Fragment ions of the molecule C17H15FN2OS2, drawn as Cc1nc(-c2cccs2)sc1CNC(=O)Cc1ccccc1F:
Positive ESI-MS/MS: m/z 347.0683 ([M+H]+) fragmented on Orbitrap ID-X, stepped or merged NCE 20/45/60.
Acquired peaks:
moz: [347.0683, 194.0093, 126.9670, 85.0106, 182.0094, 109.0447, 110.0058, 102.0371, 195.0172, 68.0494, 44.9794]
y: [100.0, 79.9, 32.9, 16.5, 9.1, 5.2, 3.8, 3.2, 3.1, 2.5, 2.4]
